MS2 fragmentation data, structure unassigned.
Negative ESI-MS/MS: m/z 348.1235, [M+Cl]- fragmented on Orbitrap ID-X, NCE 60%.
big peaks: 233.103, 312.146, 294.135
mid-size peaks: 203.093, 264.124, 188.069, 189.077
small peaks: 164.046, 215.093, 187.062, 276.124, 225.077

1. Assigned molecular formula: C16H19N5O2
2. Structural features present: amide, pyridine, morpholine, pyrimidine
3. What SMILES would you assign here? Cc1nc(N2CCOCC2)nc(C)c1NC(=O)c1ccncc1
